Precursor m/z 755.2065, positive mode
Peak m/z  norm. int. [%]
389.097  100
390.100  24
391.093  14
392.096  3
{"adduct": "[2M+Na]+", "formula": "C17H22N2O3S2", "instrument": "Bruker timsTOF Pro 2", "collision_energy": "40 eV", "ccs": "280.1"}
